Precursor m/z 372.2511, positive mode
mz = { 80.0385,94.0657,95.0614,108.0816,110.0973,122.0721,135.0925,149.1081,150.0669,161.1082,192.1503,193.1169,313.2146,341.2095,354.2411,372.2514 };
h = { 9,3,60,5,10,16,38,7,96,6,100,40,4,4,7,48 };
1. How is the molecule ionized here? [M+H]+
2. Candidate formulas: C19H29N7O (+1.3 ppm), C13H31F2N7O3 (-4.9 ppm), C13H34ClN7O3 (+7.2 ppm), C16H33N7OS (-7.8 ppm); 27 CHNOPSFCl formulas within 10 ppm
3. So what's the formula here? C19H29N7O
4. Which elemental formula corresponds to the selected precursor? C19H30N7O+
5. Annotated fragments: 192.1503 C11H18N3+, 150.0669 C7H8N3O+, 135.0925 C8H11N2+, 122.0721 C6H8N3+, 95.0614 C5H7N2+
6. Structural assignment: CN(CC1CCCN(C)C1c1cnn(C)c1)C(=O)c1cnc(N(C)C)cn1
7. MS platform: Bruker timsTOF Pro 2
8. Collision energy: 20/40/60 eV combined
9. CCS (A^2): 197.3
